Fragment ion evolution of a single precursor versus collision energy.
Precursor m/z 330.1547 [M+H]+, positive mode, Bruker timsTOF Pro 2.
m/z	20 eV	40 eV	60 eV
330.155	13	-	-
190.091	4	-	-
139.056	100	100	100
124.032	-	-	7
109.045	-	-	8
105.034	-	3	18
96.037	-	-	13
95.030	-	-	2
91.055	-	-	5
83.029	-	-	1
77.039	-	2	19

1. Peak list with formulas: 139.056 C8H8FO+; 105.034 C7H5O+; 96.037 C6H5F+; 77.039 C6H5+
2. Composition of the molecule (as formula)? C16H24FNO3S
3. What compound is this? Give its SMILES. c1(OC)ccc(CN(C)C2CCCCC2S(C)(=O)=O)cc1F
